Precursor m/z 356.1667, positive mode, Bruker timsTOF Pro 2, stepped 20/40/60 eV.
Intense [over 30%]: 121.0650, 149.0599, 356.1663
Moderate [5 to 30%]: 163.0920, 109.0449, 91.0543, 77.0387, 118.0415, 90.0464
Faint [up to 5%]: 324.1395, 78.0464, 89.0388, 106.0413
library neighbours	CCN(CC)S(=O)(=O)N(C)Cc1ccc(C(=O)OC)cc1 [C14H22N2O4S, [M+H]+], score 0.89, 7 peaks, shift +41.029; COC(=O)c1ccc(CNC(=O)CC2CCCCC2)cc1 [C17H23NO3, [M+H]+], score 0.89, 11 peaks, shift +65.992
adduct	[M+H]+
candidate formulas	C12H24F2N5O3P (+2.6 ppm), C15H30ClNO4S (+2.9 ppm), C21H22FNO3 (+3.0 ppm), C13H26FN3O5S (+4.8 ppm), C16H23ClFN5O (+5.4 ppm); 53 CHNOPSFCl formulas within 10 ppm
formula	C21H22FNO3
smiles	COC(=O)c1ccc(CNC(=O)C2(c3cccc(F)c3)CCCC2)cc1
